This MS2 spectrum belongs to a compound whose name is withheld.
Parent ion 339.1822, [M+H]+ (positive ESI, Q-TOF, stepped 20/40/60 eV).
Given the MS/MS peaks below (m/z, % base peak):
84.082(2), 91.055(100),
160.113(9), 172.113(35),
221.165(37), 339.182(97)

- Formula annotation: C19H22N4O2
- Contained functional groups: amide, alcohol, tertiary amine, nitrile, benzene ring, pyrrolidine
- Which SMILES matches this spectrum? CN(CC1(O)CCN(Cc2ccccc2)C1)C(=O)c1cc(C#N)c[nH]1
